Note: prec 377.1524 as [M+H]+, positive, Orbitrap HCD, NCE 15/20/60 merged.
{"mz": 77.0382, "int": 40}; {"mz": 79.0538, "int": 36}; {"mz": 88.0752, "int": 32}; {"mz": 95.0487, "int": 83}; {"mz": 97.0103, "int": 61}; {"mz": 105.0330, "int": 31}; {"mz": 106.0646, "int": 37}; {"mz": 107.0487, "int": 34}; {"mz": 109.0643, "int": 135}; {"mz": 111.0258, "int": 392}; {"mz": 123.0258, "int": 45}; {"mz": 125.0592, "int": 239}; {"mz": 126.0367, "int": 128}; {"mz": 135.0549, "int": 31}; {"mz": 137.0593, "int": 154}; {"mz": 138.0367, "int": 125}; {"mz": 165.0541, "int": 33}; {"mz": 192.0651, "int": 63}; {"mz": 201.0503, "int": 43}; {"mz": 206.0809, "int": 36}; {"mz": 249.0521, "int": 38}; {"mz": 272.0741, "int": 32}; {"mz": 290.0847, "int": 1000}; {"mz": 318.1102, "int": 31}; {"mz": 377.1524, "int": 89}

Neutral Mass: 376.1457
Formula: C19H24N2O4S
Fragments: 290.0847 C15H16NO3S+; 125.0592 C7H9O2+; 111.0258 C6H7S+
Neutral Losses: C4H9NO (morpholine) to 290.0847
Smiles: COc1cccc(OCC(=O)NCC(c2cccs2)N2CCOCC2)c1
